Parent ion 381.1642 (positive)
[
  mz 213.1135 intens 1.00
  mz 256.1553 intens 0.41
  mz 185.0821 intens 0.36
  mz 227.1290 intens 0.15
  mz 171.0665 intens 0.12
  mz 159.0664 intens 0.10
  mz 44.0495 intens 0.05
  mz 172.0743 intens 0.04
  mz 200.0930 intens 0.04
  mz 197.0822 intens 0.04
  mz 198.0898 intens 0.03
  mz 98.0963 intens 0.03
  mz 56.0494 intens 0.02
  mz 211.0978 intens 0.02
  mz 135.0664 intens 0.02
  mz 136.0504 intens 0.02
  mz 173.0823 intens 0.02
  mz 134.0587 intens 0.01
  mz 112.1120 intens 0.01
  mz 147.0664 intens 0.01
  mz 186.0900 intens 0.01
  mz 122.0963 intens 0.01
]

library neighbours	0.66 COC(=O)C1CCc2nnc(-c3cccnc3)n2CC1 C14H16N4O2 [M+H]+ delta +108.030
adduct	[M+H]+
neutral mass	380.1572
candidate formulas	C17H19F3N6O (-0.8 ppm), C16H29ClF4OS (+1.4 ppm), C14H28F3O6P (-1.7 ppm), C12H28ClF2N4O3P (+3.6 ppm), C14H29ClN6S2 (-3.8 ppm); 54 CHNOPSFCl formulas within 5 ppm
formula	C17H19F3N6O
precursor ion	C17H20F3N6O+
fragments	256.1553 C14H18N5+, 227.1290 C13H15N4+, 213.1135 C12H13N4+, 185.0821 C10H9N4+, 172.0743 C9H8N4+, 171.0665 C9H7N4+, 159.0664 C8H7N4+, 44.0495 C2H6N+
smiles	CCC1CN(C(=O)NCC(F)(F)F)CC1c1cnc2cnc3[nH]ccc3n12
name	Upadacitinib
instrument	Orbitrap ID-X
collision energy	NCE 60%
